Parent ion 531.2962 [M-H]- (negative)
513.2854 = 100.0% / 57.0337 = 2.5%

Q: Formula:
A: C30H44O8
Q: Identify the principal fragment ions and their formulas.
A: 513.2854 C30H41O7-
Q: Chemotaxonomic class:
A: Lipids and lipid-like molecules / Prenol lipids
Q: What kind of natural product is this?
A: Terpenoids > Triterpenoids > Lanostane, Tirucallane and Euphane triterpenoids
Q: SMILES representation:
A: CC(CC(=O)CC(C)C1CC(=O)C2(C)C3=C(C(=O)C(O)C12C)C1(C)CCC(O)C(C)(C)C1CC3O)C(=O)O
Q: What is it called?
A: Ganoderic Acid G
Q: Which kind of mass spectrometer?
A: Orbitrap ID-X
Q: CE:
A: NCE 20%
